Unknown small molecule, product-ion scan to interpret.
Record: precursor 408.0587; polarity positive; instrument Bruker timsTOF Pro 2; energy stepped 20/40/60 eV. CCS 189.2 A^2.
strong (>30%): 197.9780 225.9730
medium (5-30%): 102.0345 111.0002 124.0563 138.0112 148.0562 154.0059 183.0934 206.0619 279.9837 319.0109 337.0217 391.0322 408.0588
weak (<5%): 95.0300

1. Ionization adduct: [M+H]+
2. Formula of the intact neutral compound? C18H15ClFN3O3S
3. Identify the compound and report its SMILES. NC(=O)CCN(C(=O)CSc1nc2cc(Cl)ccc2o1)c1ccc(F)cc1
4. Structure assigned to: 3-{2-[(5-chloro-1,3-benzoxazol-2-yl)sulfanyl]-N-(4-fluorophenyl)acetamido}propanamide
